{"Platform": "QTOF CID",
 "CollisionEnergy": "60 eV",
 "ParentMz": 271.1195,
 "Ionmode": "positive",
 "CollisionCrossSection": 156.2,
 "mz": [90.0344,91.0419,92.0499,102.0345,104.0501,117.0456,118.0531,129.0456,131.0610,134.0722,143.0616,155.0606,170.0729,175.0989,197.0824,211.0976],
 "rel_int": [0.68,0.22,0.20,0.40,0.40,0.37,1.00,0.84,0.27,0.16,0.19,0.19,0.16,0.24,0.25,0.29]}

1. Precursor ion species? [M+H]+
2. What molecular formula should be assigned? C14H14N4O2
3. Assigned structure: n1c(C)nn2c(CCCC(=O)O)nc3ccccc3c12
